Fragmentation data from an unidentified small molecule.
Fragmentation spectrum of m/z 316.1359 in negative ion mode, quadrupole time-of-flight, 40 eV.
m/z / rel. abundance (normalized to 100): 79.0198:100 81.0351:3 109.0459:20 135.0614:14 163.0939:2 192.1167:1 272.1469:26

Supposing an [M-H]- ion, M works out to 316.1359 + 1.0073 = 317.1432 Da.
Within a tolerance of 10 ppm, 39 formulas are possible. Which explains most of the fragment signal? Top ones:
C18H20FNO3 +1.4 ppm, 100%
C15H21F2NO4 -2.2 ppm, 100%
C12H21FN5O2P +4.7 ppm, 100%
C11H17F2N7O2 +6.3 ppm, 100%
C15H24FNO3S -9.2 ppm, 100%
Peak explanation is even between C18H20FNO3 and C15H21F2NO4. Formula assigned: C18H20FNO3 (+1.4 ppm, RDBE 9).
What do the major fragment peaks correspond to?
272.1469 C17H19FNO-, loss of carbon dioxide (CO2)
135.0614 C9H8F-, loss of C9H11NO3
109.0459 C7H6F-, loss of C11H13NO3
81.0351 C5H5O-, loss of C13H14FNO2
Parts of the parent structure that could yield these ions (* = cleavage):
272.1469 *c1ccoc1CN1CCC(Cc2cccc(F)c2)CC1
109.0459 *Cc1cccc(F)c1
81.0351 *Cc1occc1*
These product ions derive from O=C(O)c1ccoc1CN1CCC(Cc2cccc(F)c2)CC1, molecular formula C18H20FNO3.
